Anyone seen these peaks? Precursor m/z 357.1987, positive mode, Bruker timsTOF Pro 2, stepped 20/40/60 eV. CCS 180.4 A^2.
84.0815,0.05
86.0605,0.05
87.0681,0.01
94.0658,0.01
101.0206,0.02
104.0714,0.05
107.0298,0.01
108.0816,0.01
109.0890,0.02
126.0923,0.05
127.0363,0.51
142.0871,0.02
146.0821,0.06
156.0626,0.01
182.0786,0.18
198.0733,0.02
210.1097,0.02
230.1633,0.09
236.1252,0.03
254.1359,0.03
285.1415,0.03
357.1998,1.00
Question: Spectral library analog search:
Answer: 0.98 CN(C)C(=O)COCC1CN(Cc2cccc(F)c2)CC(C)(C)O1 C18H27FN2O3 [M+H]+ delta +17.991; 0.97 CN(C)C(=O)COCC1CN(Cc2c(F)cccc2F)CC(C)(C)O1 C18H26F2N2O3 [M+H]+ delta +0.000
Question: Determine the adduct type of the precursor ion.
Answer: [M+H]+
Question: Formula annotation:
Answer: C18H26F2N2O3
Question: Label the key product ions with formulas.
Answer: 230.1633 C11H22N2O3+, 182.0786 C10H10F2N+, 127.0363 C7H5F2+
Question: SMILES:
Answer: CN(C)C(=O)COCC1CN(Cc2cccc(F)c2F)CC(C)(C)O1
Question: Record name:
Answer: 2-({4-[(2,3-difluorophenyl)methyl]-6,6-dimethylmorpholin-2-yl}methoxy)-N,N-dimethylacetamide
